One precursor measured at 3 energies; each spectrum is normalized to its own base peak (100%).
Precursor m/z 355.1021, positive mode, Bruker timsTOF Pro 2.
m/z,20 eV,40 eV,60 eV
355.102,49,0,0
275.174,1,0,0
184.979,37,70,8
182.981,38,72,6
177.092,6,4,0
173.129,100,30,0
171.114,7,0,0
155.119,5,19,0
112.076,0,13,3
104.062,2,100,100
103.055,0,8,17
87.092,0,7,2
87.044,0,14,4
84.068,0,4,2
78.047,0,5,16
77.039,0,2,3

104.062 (C8H8+) becomes the base peak at high energy, while 173.129 (C8H17N2O2+) holds that role at low energy.
ADDUCT	[M+H]+
FORMULA	C16H23BrN2O2
SMILES	C1CN(CCCC(=O)O)CCN1C(C)c1ccc(Br)cc1
